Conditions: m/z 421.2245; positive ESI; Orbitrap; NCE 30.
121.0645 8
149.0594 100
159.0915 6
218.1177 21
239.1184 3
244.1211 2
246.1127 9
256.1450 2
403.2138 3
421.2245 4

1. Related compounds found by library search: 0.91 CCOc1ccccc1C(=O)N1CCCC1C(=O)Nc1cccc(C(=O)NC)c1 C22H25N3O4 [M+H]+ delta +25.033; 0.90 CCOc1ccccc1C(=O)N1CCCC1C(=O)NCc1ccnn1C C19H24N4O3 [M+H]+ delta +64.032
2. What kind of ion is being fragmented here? [M+H]+
3. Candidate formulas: C11H27F3N10O4 (+0.8 ppm), C24H28N4O3 (+2.6 ppm), C24H28F4N2 (-3.9 ppm), C12H28F4N10S (+4.0 ppm), C19H29ClN8O (+4.6 ppm); 52 CHNOPSFCl formulas within 5 ppm
4. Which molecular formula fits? C24H28N4O3
5. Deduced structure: c1(C(=O)N2CCCC2C(=O)NCc2nc3ccccc3n2CC)ccccc1OCC
